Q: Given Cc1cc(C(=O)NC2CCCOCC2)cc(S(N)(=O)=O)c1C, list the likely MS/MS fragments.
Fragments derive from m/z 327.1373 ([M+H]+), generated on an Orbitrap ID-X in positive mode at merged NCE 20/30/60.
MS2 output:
strong (>30%): 212.038 327.138
medium (5-30%): 79.054 81.070 99.080 103.054 119.049 131.049 148.075 149.005 166.008 167.016 195.011 229.064
weak (<5%): 71.049 95.049 120.080 136.075 139.021 157.031
